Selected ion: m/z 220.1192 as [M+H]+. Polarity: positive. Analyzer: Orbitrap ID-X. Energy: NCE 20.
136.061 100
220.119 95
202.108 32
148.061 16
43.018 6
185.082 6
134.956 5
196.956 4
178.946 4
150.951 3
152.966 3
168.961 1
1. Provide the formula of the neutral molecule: C10H13N5O
2. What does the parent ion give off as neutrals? H2O (water) to 202.108
3. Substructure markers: 136.061 = protonated adenine
4. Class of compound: Organoheterocyclic compounds > Imidazopyrimidines
5. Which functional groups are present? alcohol; imidazole; pyrimidine
6. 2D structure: CC(=CCNc1ncnc2nc[nH]c12)CO
7. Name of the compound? trans-Zeatin
8. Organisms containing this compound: Zea mays, Solanum lycopersicum, Arabidopsis thaliana and 11 more
